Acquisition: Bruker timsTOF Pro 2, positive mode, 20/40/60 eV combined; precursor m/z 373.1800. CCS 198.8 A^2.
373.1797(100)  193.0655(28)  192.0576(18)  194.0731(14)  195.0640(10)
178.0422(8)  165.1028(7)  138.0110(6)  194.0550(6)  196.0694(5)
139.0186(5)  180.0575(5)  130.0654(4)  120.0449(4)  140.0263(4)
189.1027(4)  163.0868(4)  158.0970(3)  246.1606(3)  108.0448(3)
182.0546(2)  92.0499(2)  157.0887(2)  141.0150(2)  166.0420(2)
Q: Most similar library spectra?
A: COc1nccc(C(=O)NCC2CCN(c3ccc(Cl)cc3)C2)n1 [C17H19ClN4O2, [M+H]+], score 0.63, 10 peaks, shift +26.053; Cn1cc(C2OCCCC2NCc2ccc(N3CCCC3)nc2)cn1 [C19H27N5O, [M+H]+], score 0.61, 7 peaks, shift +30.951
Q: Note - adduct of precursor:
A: [M+H]+
Q: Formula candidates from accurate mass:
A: C17H25F5O3 (+0.9 ppm), C18H30ClN2O2P (-1.7 ppm), C20H25ClN4O (+2.8 ppm), C20H33ClS2 (+4.0 ppm), C13H19F3N10 (-5.1 ppm); 76 CHNOPSFCl formulas within 10 ppm
Q: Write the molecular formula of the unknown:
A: C20H25ClN4O
Q: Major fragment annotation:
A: 194.0731 C11H13ClN+; 192.0576 C11H11ClN+; 180.0575 C10H11ClN+; 178.0422 C10H9ClN+; 165.1028 C9H13N2O+; 138.0110 C7H5ClN+; 130.0654 C9H8N+; 120.0449 C7H6NO+
Q: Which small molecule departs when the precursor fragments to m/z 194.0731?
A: C9H13N3O
Q: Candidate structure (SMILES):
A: CN(C)Cc1ccc(C(=O)NC2CCCN(c3ccccc3Cl)C2)cn1
